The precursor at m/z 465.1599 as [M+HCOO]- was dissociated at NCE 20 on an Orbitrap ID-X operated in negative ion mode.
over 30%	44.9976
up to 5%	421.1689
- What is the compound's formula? C23H24N4O2S
- Which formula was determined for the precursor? C24H25N4O4S-
- SMILES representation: Cc1ccccc1CN(c1ccc(C(C)C)cc1)S(=O)(=O)c1cccn2cnnc12
